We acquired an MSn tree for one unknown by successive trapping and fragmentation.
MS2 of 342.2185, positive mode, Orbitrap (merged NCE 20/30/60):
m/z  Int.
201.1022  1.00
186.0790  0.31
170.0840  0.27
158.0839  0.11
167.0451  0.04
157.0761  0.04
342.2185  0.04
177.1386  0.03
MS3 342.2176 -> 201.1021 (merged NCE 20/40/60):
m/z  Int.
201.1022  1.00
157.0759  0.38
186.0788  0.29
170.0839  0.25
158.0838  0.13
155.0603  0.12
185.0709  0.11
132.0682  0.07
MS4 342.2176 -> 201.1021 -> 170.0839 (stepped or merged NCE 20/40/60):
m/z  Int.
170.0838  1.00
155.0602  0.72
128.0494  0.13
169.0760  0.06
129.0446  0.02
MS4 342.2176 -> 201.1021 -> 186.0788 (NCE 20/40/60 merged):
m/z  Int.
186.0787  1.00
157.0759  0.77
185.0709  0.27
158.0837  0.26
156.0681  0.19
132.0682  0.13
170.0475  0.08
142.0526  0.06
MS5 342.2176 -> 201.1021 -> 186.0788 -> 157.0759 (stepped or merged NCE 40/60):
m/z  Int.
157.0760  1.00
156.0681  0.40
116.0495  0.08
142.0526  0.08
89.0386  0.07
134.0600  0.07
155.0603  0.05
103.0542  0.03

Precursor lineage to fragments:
C20H28N3O2+ -(C8H15NO)-> C12H13N2O+ -(CH3O)-> C11H10N2+
C20H28N3O2+ -(C8H15NO)-> C12H13N2O+ -(CH3)-> C11H10N2O+ -(CHO)-> C10H9N2+
Question: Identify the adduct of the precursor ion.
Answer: [M+H]+
Question: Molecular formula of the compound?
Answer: C20H27N3O2
Question: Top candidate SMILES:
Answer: COc1ccc(C(NC(=O)C2CCCCCC2)c2nccn2C)cc1
